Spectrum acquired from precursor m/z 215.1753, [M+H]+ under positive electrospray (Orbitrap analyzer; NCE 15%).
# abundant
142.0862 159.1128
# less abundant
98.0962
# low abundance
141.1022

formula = C11H22N2O2
smiles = CC(C)(C)OC(=O)N1CCC(CN)CC1
